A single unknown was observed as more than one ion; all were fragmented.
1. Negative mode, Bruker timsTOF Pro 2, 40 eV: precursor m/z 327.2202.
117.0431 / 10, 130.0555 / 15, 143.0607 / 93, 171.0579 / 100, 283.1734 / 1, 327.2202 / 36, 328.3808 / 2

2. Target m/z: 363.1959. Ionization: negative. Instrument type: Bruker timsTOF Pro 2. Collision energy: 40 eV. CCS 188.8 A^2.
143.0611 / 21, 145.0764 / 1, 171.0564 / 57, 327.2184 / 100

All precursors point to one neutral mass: 328.2275 from 327.2202 as [M-H]-, 328.2265 from 363.1959 as [M+Cl]-.
Write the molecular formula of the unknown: C19H28N4O. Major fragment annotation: from the [M+Cl]- precursor, 327.2184 C19H27N4O-; 171.0564 C10H7N2O-; 143.0611 C9H7N2-. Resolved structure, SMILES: CC(C)N1CCCC(CNC(=O)CCc2nc3ccccc3[nH]2)C1.
